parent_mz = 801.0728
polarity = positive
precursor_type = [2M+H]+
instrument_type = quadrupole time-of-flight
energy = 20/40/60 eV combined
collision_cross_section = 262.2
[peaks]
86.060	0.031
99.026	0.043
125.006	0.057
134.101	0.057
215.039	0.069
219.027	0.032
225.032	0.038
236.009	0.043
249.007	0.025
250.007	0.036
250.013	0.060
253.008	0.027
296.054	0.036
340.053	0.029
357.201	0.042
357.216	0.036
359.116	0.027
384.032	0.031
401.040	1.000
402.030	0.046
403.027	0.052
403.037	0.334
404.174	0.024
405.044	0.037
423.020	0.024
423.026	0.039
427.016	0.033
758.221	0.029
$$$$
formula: C16H17ClN2O4S2
smiles: Cc1ccc(C(=O)Nc2ccc(Cl)c(S(=O)(=O)N3CCOCC3)c2)s1
name: N-[4-chloro-3-(morpholine-4-sulfonyl)phenyl]-5-methylthiophene-2-carboxamide
